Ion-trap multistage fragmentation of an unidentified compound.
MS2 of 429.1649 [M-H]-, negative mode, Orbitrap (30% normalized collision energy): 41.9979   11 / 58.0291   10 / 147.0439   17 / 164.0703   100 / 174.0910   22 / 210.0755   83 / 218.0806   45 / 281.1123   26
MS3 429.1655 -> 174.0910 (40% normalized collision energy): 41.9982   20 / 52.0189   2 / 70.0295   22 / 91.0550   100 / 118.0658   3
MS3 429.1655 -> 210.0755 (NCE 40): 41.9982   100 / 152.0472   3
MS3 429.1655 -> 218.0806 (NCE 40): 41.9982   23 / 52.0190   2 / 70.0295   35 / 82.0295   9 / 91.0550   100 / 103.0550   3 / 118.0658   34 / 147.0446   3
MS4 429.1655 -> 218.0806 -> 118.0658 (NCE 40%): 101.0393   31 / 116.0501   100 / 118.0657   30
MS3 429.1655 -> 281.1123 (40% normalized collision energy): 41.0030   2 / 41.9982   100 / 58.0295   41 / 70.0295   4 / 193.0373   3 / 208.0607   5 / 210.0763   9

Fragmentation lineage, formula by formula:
C22H25N2O7- -(C10H13NO4)-> C12H12NO3- -(C4H4O3)-> C8H8N-
C22H25N2O7- -(C9H8O2)-> C13H17N2O5-
From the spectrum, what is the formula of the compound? C22H26N2O7. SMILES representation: c1(OC)cc(C(=O)NCCC(=O)NC(Cc2ccccc2)C(=O)O)cc(OC)c1OC.
